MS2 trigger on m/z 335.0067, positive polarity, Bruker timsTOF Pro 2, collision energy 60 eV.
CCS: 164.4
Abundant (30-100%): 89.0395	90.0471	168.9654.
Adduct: [M+H]+. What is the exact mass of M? 333.9987. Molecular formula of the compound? C11H15BrN2O3S. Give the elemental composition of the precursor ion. C11H16BrN2O3S+. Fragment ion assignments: 168.9654 C7H6Br+; 90.0471 C7H6+; 89.0395 C7H5+. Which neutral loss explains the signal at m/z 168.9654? C4H10N2O3S. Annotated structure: CCN(CC(N)=O)S(=O)(=O)c1cc(C)cc(Br)c1.
